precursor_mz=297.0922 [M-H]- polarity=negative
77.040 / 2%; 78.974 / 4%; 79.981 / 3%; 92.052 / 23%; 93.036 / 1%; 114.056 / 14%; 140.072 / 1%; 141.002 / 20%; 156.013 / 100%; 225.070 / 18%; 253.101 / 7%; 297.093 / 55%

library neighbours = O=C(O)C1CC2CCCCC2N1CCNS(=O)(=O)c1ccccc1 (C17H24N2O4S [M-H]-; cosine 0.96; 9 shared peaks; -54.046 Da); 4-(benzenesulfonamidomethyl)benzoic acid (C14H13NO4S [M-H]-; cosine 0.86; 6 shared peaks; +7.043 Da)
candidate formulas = C10H19FN2O5S (-1.3 ppm), C13H18N2O4S (+2.5 ppm), C10H16F2N2O6 (+6.2 ppm), C19H13F3 (+8.5 ppm), C12H21F2O2PS (+9.0 ppm); 44 CHNOPSFCl formulas within 10 ppm
formula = C13H18N2O4S
rdbe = 6
groups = carboxylic acid; tertiary amine; sulfonamide; benzene ring; pyrrolidine
smiles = c1ccccc1S(=O)(=O)NCCN1CCCC1C(=O)O
instrument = Bruker timsTOF Pro 2
collision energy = 20/40/60 eV combined
ccs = 164.7
